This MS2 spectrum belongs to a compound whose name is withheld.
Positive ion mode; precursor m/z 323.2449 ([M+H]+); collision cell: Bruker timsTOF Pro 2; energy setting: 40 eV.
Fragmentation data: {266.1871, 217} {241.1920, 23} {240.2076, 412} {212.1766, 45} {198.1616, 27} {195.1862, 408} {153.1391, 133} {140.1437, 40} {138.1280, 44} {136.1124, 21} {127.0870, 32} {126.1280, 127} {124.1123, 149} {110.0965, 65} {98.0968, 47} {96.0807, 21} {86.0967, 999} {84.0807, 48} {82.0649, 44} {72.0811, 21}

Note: [M+H]+ assumed; M = 323.2449 - 1.0073 = 322.2376 Da.
Filtering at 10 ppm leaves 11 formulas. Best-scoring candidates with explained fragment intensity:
C10H30N10S +0.2 ppm, 66%
C17H30N4O2 +2.3 ppm, 98%
C12H28F2N8 -8.9 ppm, 72%
C15H29F3N4 +9.9 ppm, 72%
A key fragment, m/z 198.1616, matches C10H20N3O+ derived from C17H30N4O2 and has no counterpart in C12H28F2N8.
The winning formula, C17H30N4O2, shows a +2.3 ppm deviation and RDBE 5.
Fragment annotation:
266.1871 C14H24N3O2+, loss of C3H7N
240.2076 C13H26N3O+, loss of C4H5NO
195.1862 C12H23N2+, loss of C5H8N2O2
153.1391 C9H17N2+, loss of C8H14N2O2
126.1280 C8H16N+, loss of C9H15N3O2
124.1123 C8H14N+, loss of C9H17N3O2
86.0967 C5H12N+, loss of C12H19N3O2
Explained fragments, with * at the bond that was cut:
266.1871 *C(=O)NC(=O)C(C)N1CCC2CCC(C1)N2C(C)C
240.2076 *NC(=O)C(C)N1CCC2CCC(C1)N2C(C)C
195.1862 *C(C)N1CCC2CCC(C1)N2C(C)C
The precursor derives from 3-cyclopropyl-1-{2-[9-(propan-2-yl)-3,9-diazabicyclo[4.2.1]nonan-3-yl]propanoyl}urea (C17H30N4O2), SMILES CC(C(=O)NC(=O)NC1CC1)N1CCC2CCC(C1)N2C(C)C.
